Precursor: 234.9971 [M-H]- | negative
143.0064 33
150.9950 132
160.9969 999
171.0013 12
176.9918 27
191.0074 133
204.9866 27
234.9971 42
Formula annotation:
C9H7ClF2O3
Fragment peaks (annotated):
191.0074 C8H6ClF2O-; 160.9969 C7H4ClF2-; 150.9950 C8H4ClO-; 143.0064 C7H5ClF-
Losses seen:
CO2 (carbon dioxide) to 191.0074
Rings/DBs:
5
Predicted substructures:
carboxylic acid; methoxy; benzene ring; aryl chloride
Give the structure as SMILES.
COc1ccc(Cl)cc1C(F)(F)C(=O)O
Instrument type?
Orbitrap ID-X
CE:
NCE 15%
